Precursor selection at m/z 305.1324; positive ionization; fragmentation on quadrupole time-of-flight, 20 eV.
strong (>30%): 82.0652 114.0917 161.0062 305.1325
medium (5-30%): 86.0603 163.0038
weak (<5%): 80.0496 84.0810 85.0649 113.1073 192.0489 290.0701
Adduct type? [M+H]+. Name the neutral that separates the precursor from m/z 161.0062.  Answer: C7H16N2O. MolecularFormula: C16H20N2O2S. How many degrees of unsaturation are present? 8. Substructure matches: amide, benzene ring, piperidine, thiophene. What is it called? N-(1-methoxypiperidin-4-yl)-N-methyl-1-benzothiophene-3-carboxamide. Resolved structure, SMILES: CON1CCC(N(C)C(=O)c2csc3ccccc23)CC1.
